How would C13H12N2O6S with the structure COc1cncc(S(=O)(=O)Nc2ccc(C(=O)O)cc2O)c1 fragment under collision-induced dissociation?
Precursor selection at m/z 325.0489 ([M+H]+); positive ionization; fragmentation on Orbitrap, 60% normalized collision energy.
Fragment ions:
weak (≤ 5 %): 52.0306; 79.0413; 110.0597; 124.0390. medium (5–30 %): 80.0492; 136.0390; 141.0418; 153.0418; 174.0219. strong (> 30 %): 109.0519.
